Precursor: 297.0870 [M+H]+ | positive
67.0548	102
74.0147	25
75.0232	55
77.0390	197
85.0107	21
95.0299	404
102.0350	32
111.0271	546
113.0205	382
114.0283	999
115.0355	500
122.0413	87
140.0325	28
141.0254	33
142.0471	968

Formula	C14H14F2N2OS
Fragments	142.0471 C7H6F2N+, 115.0355 C6H5F2+, 114.0283 C6H4F2+
Diagnostic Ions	77.0390 = phenyl
Smiles	O=C(CNc1cc(F)cc(F)c1)NCCc1cccs1
Instrument	Bruker timsTOF Pro 2
Collision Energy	60 eV
Ccs	166.6
